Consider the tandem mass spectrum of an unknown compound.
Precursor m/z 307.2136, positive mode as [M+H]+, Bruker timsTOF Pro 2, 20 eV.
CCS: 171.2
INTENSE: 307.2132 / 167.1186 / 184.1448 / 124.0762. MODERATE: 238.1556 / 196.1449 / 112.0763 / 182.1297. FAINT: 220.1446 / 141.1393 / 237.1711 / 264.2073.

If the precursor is [M+H]+, then M = 307.2136 - 1.0073 = 306.2063 Da.
With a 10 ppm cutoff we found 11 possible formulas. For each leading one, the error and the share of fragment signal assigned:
C9H26N10S +0.2 ppm, 80%
C16H26N4O2 +2.4 ppm, 100%
C9H23FN10O +7.5 ppm, 100%
Rather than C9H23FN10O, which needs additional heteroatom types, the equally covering C16H26N4O2 is selected (+2.4 ppm, RDBE 6).
Assign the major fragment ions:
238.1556 C12H20N3O2+, loss of C4H7N
220.1446 C12H18N3O+, loss of C4H9NO
196.1449 C10H18N3O+, loss of C6H9NO
184.1448 C9H18N3O+, loss of C7H9NO
182.1297 C9H16N3O+, loss of C7H11NO
167.1186 C9H15N2O+, loss of C7H12N2O
124.0762 C7H10NO+, loss of C9H17N3O
112.0763 C6H10NO+, loss of C10H17N3O
Rough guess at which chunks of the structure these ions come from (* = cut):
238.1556 *C1(*)CCN(C(=O)NCc2cnc(CCC)o2)C1
196.1449 *CNC(=O)N1CCC2(CCN(C)C2)C1
184.1448 *NC(=O)N1CCC2(CCN(C)C2)C1
182.1297 *NC(=O)N1CCC2(CCN(C)C2)C1
Formula C16H26N4O2 - structure CCCc1ncc(CNC(=O)N2CCC3(CCN(C)C3)C2)o1.
